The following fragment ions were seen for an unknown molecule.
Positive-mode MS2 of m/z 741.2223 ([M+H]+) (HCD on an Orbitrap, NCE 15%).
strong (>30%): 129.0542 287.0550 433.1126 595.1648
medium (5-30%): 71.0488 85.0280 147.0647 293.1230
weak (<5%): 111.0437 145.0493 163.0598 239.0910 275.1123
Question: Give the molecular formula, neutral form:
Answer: C33H40O19
Question: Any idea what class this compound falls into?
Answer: Phenylpropanoids and polyketides / Flavonoids
Question: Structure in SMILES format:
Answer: CC1OC(Oc2c(-c3ccc(O)cc3)oc3cc(OC4OC(C)C(O)C(O)C4OC4OC(CO)C(O)C(O)C4O)cc(O)c3c2=O)C(O)C(O)C1O
Question: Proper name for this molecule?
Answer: Grosvenorine
